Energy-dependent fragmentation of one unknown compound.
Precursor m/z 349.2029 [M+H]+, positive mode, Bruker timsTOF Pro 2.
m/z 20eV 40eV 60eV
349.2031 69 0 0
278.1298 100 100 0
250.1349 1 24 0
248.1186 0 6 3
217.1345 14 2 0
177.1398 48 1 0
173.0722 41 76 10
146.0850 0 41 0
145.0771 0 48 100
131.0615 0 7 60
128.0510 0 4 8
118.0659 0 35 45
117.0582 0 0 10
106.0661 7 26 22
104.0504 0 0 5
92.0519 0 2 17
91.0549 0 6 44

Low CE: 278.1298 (C17H16N3O+) most intense. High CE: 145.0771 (C9H9N2+) most intense.
{"fragments": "278.1298 C17H16N3O+; 250.1349 C16H16N3+; 217.1345 C13H17N2O+; 177.1398 C11H17N2+; 173.0722 C10H9N2O+; 146.0850 C9H10N2+; 145.0771 C9H9N2+; 131.0615 C8H7N2+", "formula": "C21H24N4O", "smiles": "Cc1nc2ccccc2n1CC(=O)Nc1ccccc1CN1CCCC1"}
